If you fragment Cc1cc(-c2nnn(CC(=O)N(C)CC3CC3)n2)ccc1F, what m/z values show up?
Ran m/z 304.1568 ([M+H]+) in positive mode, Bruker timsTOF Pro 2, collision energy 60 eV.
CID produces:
(68.049,15%) [C4H6N+]
(70.066,38%) [C4H8N+]
(72.046,14%) [C3H6NO+]
(80.049,16%) [C5H6N+]
(81.058,16%)
(82.066,61%) [C5H8N+]
(83.030,13%)
(83.074,15%) [C5H9N+]
(84.045,27%) [C4H6NO+]
(84.081,81%) [C5H10N+]
(94.066,15%)
(96.081,32%) [C6H10N+]
(97.051,23%)
(98.060,23%) [C5H8NO+]
(98.097,100%) [C6H12N+]
(109.046,46%) [C7H6F+]
(134.041,25%)
(135.050,13%)
(136.056,47%)
(150.073,23%)
Collision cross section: 177.5
